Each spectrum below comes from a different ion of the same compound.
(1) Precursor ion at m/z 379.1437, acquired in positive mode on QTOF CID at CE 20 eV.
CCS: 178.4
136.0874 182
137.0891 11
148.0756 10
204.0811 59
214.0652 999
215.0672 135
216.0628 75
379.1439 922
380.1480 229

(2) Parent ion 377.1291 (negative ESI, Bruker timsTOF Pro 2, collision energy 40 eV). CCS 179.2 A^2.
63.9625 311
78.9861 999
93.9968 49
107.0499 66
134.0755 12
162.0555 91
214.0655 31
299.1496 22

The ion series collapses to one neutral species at 378.1364 from 379.1437 as [M+H]+; 378.1364 from 377.1291 as [M-H]-.
Which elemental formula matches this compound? C17H22N4O4S. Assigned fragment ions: from the [M+H]+ precursor, 136.0874 C7H10N3+. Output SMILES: Cn1ncc2c1CCN(S(C)(=O)=O)C2C(=O)NCCc1cccc(O)c1.
